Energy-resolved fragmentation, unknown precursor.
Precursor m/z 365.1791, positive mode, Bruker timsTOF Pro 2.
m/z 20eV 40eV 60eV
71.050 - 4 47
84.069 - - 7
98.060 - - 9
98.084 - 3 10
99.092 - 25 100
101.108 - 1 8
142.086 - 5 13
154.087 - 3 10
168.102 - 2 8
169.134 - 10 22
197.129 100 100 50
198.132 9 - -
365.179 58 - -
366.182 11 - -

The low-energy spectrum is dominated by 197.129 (C10H17N2O2+), the high-energy spectrum by 99.092 (C5H11N2+).
How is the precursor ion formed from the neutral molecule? [M+H]+
Which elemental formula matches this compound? C18H22F2N4O2
Report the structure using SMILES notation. O=C(C1CCCO1)N1CCN(Cc2nc3ccccc3n2C(F)F)CC1
